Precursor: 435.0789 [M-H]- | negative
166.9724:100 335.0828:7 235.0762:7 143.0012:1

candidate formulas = C20H21ClN2O5S (+0.5 ppm), C11H21Cl2F2N8O2P (-1.9 ppm), C12H25ClN4O7S2 (+2.0 ppm); 322 CHNOPSFCl formulas within 10 ppm
formula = C20H21ClN2O5S
fragments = 166.9724 C8H4ClS-
smiles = COC(=O)C12CCOCC1CN(C(=O)CNC(=O)c1sc3ccccc3c1Cl)C2
instrument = Bruker timsTOF Pro 2
collision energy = 60 eV
ccs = 199.6
